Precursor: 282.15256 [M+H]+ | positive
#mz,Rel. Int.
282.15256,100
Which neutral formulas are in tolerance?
C13H17F2N5 (+0.3 ppm), C15H23NO2S (+1.2 ppm), C8H23N7S2 (-1.3 ppm), C10H18F3N5O (-3.8 ppm), C10H24ClN5S (+4.2 ppm); 6 CHNOPSFCl formulas within 5 ppm
Based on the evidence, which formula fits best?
C15H23NO2S
MS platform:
Orbitrap ID-X
Collision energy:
20% (normalized)
